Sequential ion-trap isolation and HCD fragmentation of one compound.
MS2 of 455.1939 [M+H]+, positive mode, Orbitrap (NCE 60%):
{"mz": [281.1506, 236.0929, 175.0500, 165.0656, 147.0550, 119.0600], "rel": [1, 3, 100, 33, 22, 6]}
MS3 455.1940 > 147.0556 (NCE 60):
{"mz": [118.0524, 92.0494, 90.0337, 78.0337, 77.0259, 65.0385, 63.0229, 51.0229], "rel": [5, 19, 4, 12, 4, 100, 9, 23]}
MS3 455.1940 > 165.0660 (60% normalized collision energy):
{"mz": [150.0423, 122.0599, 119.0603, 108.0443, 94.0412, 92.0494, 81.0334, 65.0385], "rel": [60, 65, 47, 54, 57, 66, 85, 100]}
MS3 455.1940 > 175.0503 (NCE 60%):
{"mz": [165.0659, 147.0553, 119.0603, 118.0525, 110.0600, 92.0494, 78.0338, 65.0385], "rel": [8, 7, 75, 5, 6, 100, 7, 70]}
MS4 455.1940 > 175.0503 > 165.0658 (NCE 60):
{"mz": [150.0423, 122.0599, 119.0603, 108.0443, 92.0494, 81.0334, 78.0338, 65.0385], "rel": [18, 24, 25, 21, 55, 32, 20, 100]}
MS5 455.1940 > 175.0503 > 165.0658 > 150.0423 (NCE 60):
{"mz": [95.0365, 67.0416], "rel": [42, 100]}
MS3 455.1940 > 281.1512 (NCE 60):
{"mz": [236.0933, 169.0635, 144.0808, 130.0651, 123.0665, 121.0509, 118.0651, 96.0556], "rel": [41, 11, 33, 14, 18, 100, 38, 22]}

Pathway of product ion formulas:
C24H23N8O2+ -(C16H16N6O)-> C8H7N2O+
C24H23N8O2+ -(C15H16N6)-> C9H7N2O2+
C24H23N8O2+ -(C9H6N2O2)-> C15H17N6+
Deduce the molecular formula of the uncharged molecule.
C24H22N8O2
Proposed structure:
Cn1c(=O)[nH]c2ccc(C(=O)NCCC3CN(c4ncnc5[nH]ncc45)c4ccccc43)cc21
